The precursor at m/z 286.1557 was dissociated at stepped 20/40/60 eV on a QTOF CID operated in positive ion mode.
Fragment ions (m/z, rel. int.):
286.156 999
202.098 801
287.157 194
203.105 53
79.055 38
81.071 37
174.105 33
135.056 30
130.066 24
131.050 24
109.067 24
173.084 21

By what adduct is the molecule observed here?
[M+H-NH3]+
Which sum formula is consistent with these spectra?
C16H22N4O2
SMILES:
CC(C)(C)C#CC(=O)N1CCCCC1c1[nH]ncc1C(N)=O
